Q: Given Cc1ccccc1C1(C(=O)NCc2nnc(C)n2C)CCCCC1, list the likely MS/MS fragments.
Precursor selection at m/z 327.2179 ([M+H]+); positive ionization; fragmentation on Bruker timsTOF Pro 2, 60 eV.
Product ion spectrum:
mz = [77.0394,79.0551,81.0707,98.0719,103.0549,105.0705,110.0719,131.0861];
I = [10,10,2,25,8,100,10,2];
ion = ["C6H5+","C6H7+","C6H9+","C4H8N3+","C8H7+","C8H9+","C5H8N3+","C10H11+"]
